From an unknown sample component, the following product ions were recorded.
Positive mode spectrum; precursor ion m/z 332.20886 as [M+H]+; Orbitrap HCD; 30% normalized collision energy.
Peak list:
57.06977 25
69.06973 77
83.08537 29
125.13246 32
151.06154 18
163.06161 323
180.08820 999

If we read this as [M+H]+, the neutral should be 332.20886 - 1.0073 = 331.2016 Da.
Formula: C17H25N5O2, +2.3 ppm, RDBE 8 (one of 10 candidates at 5 ppm).
Assign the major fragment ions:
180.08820 C7H10N5O+, loss of C10H16O
163.06161 C7H7N4O+, loss of C10H19NO
125.13246 C9H17+, loss of C8H9N5O2
69.06973 C5H9+, loss of C12H17N5O2
Possible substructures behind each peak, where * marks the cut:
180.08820 *NCCc1nnc2c(=O)[nH]ccn12
163.06161 *CCc1nnc2c(=O)[nH]ccn12
125.13246 *C1CCC(C(C)C)CC1
It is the C17H25N5O2 compound drawn as CC(C)C1CCC(C(=O)NCCc2nnc3c(=O)[nH]ccn23)CC1.
FYI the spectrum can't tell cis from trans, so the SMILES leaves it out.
